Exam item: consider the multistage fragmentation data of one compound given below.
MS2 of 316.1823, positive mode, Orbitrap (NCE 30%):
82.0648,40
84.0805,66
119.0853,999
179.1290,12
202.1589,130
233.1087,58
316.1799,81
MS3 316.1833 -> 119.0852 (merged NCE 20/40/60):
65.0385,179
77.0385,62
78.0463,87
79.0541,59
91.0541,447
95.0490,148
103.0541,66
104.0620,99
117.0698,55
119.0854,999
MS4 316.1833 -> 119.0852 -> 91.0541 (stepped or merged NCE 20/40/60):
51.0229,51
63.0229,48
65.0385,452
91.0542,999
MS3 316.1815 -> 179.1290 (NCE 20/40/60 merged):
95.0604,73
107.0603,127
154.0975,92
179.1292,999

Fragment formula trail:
C18H23FN3O+ -(C9H12FN3O)-> C9H11+ -(C2H4)-> C7H7+
ADDUCT: [M+H]+
FORMULA: C18H22FN3O
SMILES: Cc1ccc(C)c(CN2CCC(Oc3ncc(F)cn3)CC2)c1
